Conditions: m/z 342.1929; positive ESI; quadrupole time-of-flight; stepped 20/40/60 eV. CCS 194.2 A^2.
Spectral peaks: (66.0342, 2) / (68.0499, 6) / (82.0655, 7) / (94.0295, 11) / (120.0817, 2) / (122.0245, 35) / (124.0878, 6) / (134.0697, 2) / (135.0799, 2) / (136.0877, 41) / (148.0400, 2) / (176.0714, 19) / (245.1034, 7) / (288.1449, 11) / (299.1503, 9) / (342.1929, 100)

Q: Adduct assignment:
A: [M+H]+
Q: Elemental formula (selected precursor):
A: C18H24N5O2+
Q: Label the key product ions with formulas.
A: 299.1503 C16H19N4O2+, 288.1449 C14H18N5O2+, 176.0714 C10H10NO2+, 136.0877 C7H10N3+, 124.0878 C6H10N3+, 122.0245 C6H4NO2+, 94.0295 C5H4NO+, 68.0499 C4H6N+
Q: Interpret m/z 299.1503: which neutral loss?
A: C2H5N
Q: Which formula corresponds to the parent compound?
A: C18H23N5O2
Q: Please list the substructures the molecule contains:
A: amide, pyridine
Q: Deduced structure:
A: CN(Cc1nnc(C2CC2)n1C)C(=O)c1ccnc(OC2CCC2)c1
Q: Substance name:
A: 2-cyclobutoxy-N-[(5-cyclopropyl-4-methyl-4H-1,2,4-triazol-3-yl)methyl]-N-methylpyridine-4-carboxamide
